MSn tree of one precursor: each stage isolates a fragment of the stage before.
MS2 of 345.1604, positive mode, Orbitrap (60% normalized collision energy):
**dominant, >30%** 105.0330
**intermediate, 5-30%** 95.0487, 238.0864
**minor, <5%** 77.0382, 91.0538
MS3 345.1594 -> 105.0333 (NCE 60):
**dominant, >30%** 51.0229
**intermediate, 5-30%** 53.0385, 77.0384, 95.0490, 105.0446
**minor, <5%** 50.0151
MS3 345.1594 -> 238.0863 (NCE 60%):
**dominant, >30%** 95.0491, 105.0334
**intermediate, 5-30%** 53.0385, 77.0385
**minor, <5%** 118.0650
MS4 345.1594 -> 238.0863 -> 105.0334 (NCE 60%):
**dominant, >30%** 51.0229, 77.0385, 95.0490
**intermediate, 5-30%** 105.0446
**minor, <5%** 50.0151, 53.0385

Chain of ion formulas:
C22H21N2O2+ -(C15H16N2O)-> C7H5O+
C22H21N2O2+ -(C7H9N)-> C15H12NO2+ -(C8H7NO)-> C7H5O+
Determine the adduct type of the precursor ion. [M+H]+
What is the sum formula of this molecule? C22H20N2O2
Annotation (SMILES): CN(C(=O)c1ccccc1)c1ccccc1C(=O)NCc1ccccc1
